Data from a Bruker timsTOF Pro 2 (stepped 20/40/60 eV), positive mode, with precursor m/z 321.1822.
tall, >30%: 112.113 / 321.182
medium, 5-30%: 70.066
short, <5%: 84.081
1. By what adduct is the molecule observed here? [M+H]+
2. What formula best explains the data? C17H24N2O4
3. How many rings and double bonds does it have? 7
4. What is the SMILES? CCCN1CCCC1C(=O)NCCOc1ccc(C(=O)O)cc1
